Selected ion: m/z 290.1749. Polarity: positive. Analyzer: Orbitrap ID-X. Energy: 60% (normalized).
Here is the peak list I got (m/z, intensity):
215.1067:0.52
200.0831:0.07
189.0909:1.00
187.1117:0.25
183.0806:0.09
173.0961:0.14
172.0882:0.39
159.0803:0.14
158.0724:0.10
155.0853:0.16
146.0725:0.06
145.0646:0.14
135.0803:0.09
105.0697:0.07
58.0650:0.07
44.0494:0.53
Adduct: [M+H]+
Formula: C17H23NO3
Name: Lycoramine
Smiles: C1CC(O)CC2Oc3c(OC)ccc4c3C12CCN(C)C4
